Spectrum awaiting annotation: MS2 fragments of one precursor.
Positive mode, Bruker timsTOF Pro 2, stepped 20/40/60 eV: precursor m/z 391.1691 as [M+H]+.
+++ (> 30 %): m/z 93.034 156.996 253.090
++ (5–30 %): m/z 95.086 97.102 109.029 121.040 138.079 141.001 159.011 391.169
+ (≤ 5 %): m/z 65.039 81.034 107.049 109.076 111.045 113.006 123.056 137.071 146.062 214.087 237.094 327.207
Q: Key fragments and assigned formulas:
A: 253.090 C13H17O3S+, 156.996 C6H5O3S+, 141.001 C6H5O2S+, 95.086 C7H11+, 93.034 C6H5O+
Q: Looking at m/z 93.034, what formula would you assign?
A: C6H5O+
Q: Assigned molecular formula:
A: C20H26N2O4S
Q: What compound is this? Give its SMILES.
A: C1CCCCC1COc1ccc(S(=O)(=O)Nc2c(C)noc2C2CC2)cc1
Q: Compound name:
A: 4-(cyclohexylmethoxy)-N-(5-cyclopropyl-3-methyl-1,2-oxazol-4-yl)benzene-1-sulfonamide
